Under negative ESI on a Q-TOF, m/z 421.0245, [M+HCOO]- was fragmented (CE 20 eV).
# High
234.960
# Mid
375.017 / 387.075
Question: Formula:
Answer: C15H12ClF3N2O2S
Question: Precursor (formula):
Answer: C16H13ClF3N2O4S-
Question: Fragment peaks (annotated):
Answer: 375.017 C15H11ClF3N2O2S-; 234.960 C9H3ClF3S-
Question: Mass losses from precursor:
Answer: CH2O2 (formic acid from the adduct) to 375.017
Question: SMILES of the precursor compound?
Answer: c1(Cl)c(C(=O)N2CC(C(=O)NC)C2)sc2cc(C(F)(F)F)ccc12
